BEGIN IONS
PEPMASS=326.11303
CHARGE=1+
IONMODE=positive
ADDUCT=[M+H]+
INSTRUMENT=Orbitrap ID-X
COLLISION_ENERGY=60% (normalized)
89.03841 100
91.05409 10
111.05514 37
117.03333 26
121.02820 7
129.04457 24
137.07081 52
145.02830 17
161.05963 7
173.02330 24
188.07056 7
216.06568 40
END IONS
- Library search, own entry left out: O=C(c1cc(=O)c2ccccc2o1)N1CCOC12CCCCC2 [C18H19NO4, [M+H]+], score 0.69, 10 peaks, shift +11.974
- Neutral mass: 325.1063
- Formula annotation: C17H15N3O4
- Assigned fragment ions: 216.06568 C12H10NO3+; 137.07081 C7H9N2O+; 111.05514 C5H7N2O+
- Resolved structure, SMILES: c1cc(C)nn(CCNC(=O)c2cc(=O)c3ccccc3o2)c1=O
